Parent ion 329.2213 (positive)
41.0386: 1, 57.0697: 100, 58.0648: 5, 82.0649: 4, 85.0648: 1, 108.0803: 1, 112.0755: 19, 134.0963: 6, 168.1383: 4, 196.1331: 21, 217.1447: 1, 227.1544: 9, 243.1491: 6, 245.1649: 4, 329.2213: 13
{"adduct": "[M+H]+", "formula": "C20H28N2O2", "fragments": "243.1491 C15H19N2O+; 227.1544 C15H19N2+; 196.1331 C11H18NO2+; 168.1383 C10H18NO+; 134.0963 C9H12N+; 112.0755 C6H10NO+; 58.0648 C3H8N+; 57.0697 C4H9+", "groups": "amide; benzene ring; piperidine", "smiles": "CC1Cc2ccccc2N1C(=O)C1CCN(C(=O)C(C)(C)C)CC1", "instrument": "Orbitrap ID-X", "collision_energy": "NCE 30"}
